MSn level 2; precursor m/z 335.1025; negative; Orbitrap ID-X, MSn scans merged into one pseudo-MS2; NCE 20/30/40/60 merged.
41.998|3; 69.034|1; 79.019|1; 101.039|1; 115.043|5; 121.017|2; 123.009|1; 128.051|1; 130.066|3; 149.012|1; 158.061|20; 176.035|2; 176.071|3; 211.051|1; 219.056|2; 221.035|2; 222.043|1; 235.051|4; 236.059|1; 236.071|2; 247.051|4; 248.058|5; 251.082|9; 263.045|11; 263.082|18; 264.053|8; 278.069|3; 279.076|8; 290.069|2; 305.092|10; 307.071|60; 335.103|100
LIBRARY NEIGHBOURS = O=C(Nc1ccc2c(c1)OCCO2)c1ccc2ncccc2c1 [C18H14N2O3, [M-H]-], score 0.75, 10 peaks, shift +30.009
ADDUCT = [M-H]-
FORMULA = C19H16N2O4
PRECURSOR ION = C19H15N2O4-
NEUTRAL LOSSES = C2H4 (ethylene) to 307.071; CH2O (formaldehyde) to 305.092
NAME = CeMMEC1
SMILES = Cn1cc(C(=O)Nc2ccc3c(c2)OCCO3)c2ccccc2c1=O
